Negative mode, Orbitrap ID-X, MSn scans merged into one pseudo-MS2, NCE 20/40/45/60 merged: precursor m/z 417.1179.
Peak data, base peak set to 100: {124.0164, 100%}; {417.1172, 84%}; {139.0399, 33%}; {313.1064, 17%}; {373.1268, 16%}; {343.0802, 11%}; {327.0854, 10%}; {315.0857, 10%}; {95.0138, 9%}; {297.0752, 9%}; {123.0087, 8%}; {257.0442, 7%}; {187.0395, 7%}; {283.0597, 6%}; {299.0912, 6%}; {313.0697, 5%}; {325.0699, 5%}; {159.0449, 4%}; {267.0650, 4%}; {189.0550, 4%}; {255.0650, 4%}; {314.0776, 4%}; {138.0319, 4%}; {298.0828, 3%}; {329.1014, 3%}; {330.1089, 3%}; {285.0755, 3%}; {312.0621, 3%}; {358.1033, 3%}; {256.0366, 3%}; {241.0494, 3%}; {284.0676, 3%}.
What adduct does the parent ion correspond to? [M-H]-. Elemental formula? C21H22O9. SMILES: COc1cc(C2c3cc4c(c(O)c3CC(CO)C2C(=O)O)OCO4)cc(OC)c1O.
